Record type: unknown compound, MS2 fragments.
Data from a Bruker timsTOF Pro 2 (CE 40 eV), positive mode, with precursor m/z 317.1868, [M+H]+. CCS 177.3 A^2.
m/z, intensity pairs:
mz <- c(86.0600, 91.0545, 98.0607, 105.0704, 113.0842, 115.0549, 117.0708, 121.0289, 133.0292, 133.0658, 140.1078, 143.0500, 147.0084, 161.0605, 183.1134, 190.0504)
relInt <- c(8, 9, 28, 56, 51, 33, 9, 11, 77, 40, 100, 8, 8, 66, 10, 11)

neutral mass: 316.1787
formula: C18H24N2O3
rdbe: 8
smiles: C=CCOc1ccccc1C(=O)NC1CC(N2CCOCC2)C1
name: N-[3-(morpholin-4-yl)cyclobutyl]-2-(prop-2-en-1-yloxy)benzamide
